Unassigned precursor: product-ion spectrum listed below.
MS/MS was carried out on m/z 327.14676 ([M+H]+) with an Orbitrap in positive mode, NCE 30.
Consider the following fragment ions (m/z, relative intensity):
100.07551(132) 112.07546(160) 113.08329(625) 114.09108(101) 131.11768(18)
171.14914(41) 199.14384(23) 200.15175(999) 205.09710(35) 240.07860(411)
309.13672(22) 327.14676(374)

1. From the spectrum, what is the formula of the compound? C16H23ClN2O3
2. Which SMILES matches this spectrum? CC(C)(Oc1ccc(Cl)cc1)C(=O)NCCN1CCOCC1
